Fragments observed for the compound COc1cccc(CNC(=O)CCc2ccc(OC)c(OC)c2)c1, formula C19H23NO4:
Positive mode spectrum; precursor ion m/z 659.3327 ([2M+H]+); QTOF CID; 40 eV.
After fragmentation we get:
121.0650,100;
138.0918,40;
151.0750,13;
193.0895,4;
205.0869,17;
313.1450,21;
330.1694,63
